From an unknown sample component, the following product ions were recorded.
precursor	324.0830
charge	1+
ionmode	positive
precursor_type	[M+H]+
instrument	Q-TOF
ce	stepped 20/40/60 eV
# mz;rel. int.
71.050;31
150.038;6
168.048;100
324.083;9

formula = C16H18ClNO2S
smiles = CCc1cc(OCc2csc(C3CCCO3)n2)ccc1Cl
